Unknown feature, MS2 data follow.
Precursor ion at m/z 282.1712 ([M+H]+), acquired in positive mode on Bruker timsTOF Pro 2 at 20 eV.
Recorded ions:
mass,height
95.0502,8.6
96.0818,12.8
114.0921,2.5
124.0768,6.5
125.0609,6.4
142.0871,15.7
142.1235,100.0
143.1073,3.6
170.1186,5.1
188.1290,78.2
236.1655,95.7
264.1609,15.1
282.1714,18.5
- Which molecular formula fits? C15H23NO4
- Identify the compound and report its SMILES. CCOC1CC(NC(=O)C2CC=CC2)(C(=O)O)C1(C)C
- Compound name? 1-(cyclopent-3-ene-1-amido)-3-ethoxy-2,2-dimethylcyclobutane-1-carboxylic acid
